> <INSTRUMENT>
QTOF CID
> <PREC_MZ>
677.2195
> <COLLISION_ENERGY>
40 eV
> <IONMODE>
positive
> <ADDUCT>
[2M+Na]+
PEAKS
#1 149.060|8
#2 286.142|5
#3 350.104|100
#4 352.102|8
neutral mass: 327.1140
formula: C15H21NO5S
precursor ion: C30H42N2NaO10S2+
smiles: CCN(CC)C(=O)CS(=O)(=O)Cc1cccc2c1OCCO2
name: 2-[(2,3-dihydro-1,4-benzodioxin-5-yl)methanesulfonyl]-N,N-diethylacetamide
